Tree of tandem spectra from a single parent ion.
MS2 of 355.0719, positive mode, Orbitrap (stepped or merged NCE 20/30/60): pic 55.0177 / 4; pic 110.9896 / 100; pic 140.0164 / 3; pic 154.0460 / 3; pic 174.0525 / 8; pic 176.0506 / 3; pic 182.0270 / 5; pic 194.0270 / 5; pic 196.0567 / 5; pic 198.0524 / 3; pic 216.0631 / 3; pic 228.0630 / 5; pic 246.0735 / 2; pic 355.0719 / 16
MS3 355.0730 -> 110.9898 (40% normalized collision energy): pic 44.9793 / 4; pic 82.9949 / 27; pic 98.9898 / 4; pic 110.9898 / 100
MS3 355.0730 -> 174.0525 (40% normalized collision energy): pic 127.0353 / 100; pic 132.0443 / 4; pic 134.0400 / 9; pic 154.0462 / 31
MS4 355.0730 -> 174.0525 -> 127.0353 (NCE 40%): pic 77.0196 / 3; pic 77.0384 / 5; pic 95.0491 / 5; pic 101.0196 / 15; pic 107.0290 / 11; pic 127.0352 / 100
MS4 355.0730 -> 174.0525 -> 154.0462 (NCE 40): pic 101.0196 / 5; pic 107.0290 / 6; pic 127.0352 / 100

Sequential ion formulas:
C16H14F3N2O2S+ -(C11H11F3N2O)-> C5H3OS+
C16H14F3N2O2S+ -(C8H7NO2S)-> C8H7F3N+ -(CH2FN)-> C7H5F2+
C16H14F3N2O2S+ -(C8H7NO2S)-> C8H7F3N+ -(FH)-> C8H6F2N+
Adduct	[M+H]+
Formula	C16H13F3N2O2S
Smiles	O=C(Nc1ccccc1C(F)(F)F)C1CN(C(=O)c2cccs2)C1
